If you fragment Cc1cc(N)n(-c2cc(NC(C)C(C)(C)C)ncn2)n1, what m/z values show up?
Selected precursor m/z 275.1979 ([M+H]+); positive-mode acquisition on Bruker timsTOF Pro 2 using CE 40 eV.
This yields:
83.0483 (6) "C3H5N3+"
98.0721 (29) "C4H8N3+"
110.0592 (33)
123.0672 (8)
125.0828 (3)
137.0827 (3)
147.0680 (16)
150.0783 (4)
164.0938 (10)
174.0780 (9) "C8H8N5+"
191.1047 (100) "C8H11N6+"
275.1986 (3) "C14H23N6+"
CCS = 171.3
